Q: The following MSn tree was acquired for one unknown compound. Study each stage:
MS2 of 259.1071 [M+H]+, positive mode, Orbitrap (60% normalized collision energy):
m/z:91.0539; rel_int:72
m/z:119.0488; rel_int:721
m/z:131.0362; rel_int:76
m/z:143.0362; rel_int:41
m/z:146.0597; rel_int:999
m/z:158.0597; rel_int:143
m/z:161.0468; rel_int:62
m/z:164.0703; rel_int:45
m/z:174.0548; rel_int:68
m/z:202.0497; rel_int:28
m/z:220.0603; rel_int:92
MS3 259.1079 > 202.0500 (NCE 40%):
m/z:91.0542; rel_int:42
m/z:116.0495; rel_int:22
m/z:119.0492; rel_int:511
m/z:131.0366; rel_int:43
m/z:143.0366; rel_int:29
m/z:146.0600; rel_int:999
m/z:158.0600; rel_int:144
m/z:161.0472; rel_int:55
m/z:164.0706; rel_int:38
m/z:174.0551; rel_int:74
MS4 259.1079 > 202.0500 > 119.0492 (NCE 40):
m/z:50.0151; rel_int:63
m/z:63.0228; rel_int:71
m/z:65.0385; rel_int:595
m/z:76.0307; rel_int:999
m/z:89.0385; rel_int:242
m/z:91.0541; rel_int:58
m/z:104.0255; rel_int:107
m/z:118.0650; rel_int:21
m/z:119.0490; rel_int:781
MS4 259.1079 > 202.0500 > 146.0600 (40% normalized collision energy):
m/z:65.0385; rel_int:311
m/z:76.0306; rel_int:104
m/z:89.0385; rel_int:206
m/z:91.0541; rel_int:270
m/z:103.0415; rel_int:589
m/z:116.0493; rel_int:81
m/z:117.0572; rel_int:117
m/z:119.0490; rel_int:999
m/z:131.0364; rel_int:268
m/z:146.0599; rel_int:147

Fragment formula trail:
C14H15N2O3+ -(C3H7N)-> C11H8NO3+ -(C2O2)-> C9H8NO+
Formula	C14H14N2O3
Smiles	O=c1[nH]c2ccc(OC)cc2cc1C(=O)NC1CC1
